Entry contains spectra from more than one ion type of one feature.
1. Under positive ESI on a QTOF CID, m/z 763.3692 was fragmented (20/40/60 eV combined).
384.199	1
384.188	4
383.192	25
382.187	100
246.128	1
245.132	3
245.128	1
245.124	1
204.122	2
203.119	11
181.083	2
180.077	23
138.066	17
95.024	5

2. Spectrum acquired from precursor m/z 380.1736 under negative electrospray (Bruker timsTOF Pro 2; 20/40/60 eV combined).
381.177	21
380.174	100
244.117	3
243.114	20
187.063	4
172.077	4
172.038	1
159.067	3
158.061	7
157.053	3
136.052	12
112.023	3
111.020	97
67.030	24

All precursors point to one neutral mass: 381.1810 from 763.3692 as [2M+H]+, 381.1809 from 380.1736 as [M-H]-.
Question: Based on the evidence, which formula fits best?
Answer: C20H23N5O3
Question: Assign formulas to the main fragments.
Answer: from the [2M+H]+ precursor, 382.187 C20H24N5O3+, 203.119 C12H15N2O+, 180.077 C8H10N3O2+, 138.066 C6H8N3O+, 95.024 C4H3N2O+
Question: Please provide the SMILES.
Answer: COc1cccc(-n2nc(C)c(C3COCCN3C(=O)c3cc[nH]n3)c2C)c1
